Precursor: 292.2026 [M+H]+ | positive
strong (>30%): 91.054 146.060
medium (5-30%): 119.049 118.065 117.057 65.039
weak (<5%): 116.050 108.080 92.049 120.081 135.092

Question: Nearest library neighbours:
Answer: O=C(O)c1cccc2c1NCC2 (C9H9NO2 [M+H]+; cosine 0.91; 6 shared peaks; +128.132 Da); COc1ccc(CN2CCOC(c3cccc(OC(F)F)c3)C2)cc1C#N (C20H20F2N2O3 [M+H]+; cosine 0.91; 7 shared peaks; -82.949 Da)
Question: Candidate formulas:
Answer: C16H25N3O2 (+2.2 ppm), C14H30NO3P (-3.5 ppm), C15H30ClNO2 (-4.1 ppm), C11H26ClN7 (+5.2 ppm), C13H29N3O2S (-9.4 ppm); 8 CHNOPSFCl formulas within 10 ppm
Question: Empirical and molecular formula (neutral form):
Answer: C16H25N3O2
Question: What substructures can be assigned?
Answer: amide, aniline nitrogen, benzene ring
Question: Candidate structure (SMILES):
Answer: CCC(C)(C)NC(=O)CNc1cccc(C)c1C(=O)NC
Question: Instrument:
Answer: Bruker timsTOF Pro 2
Question: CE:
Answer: 60 eV
Question: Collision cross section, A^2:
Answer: 173.0
